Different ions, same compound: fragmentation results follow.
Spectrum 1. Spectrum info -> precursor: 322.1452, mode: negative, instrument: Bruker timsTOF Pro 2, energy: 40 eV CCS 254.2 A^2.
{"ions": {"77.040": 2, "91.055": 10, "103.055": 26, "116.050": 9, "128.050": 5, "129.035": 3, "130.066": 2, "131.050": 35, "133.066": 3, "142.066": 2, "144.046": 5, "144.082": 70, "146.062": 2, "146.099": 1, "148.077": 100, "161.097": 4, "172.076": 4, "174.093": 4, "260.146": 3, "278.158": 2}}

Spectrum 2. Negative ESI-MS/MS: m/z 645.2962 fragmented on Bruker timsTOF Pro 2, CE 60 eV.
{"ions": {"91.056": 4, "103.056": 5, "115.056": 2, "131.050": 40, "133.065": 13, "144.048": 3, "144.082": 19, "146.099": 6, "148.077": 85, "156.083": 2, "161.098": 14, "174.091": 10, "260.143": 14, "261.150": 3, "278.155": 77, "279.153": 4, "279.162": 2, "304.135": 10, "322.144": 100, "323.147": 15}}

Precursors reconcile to 323.1525 from 322.1452 as [M-H]-; 323.1517 from 645.2962 as [2M-H]-.
FORMULA: C20H21NO3
FRAGMENTS: from the [2M-H]- precursor, 322.144 C20H20NO3-, 278.155 C19H20NO-, 148.077 C9H10NO-, 144.082 C10H10N-, 131.050 C9H7O-
NAME: 2-[3-(1-ethyl-2,3-dihydro-1H-isoindol-2-yl)-3-oxopropyl]benzoic acid
SMILES: CCC1c2ccccc2CN1C(=O)CCc1ccccc1C(=O)O
